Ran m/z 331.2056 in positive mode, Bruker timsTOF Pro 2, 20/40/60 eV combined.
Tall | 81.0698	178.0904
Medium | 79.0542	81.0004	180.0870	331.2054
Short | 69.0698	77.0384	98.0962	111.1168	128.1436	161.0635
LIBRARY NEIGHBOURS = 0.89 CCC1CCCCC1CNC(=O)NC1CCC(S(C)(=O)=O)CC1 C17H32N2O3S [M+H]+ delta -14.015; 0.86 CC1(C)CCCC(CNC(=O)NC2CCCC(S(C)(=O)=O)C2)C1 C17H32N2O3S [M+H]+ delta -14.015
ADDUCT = [M+H]+
NEUTRAL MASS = 330.1977
FORMULA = C16H30N2O3S
FRAGMENTS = 178.0904 C7H16NO2S+, 81.0698 C6H9+, 81.0004 CH5O2S+
SMILES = CC1CCC(NC(=O)NC2CCC(S(C)(=O)=O)CC2)CC1C
